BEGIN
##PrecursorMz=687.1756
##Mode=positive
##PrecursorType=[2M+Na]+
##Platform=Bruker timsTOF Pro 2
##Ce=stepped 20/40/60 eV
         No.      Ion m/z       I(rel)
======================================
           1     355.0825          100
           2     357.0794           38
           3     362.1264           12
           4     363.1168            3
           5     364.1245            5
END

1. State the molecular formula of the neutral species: C17H17ClN2O3
